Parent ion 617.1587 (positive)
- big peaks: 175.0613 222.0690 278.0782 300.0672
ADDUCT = [2M+Na]+
FORMULA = C14H16FNO3S
SMILES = c12occc1cccc2S(=O)(=O)N1CCCC(C)(F)C1
INSTRUMENT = Bruker timsTOF Pro 2
COLLISION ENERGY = 60 eV
CCS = 232.9
